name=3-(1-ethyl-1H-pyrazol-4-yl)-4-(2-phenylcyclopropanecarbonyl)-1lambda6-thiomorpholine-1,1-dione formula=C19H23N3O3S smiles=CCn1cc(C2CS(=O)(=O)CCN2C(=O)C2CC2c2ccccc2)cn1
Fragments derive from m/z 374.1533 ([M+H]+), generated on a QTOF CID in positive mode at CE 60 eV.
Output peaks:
BEGIN PEAKS
[77.040 4] C6H5+
[91.055 17] C7H7+
[94.053 3] C5H6N2+
[95.061 6] C5H7N2+
[115.055 41] C9H7+
[117.071 45] C9H9+
[123.093 6] C7H11N2+
[126.047 3] C10H6+
[127.055 100] C10H7+
[145.065 6] C10H9O+
[155.061 3]
END PEAKS
Ion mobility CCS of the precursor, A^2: 196.4
